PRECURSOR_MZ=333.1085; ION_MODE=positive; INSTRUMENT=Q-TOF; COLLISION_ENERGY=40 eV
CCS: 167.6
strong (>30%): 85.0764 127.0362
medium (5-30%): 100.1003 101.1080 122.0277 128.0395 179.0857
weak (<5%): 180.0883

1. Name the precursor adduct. [M+H]+
2. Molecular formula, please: C14H18F2N2O3S
3. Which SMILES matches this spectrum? CC1CN(C(=O)Cc2cc(F)ccc2F)CCN1S(C)(=O)=O
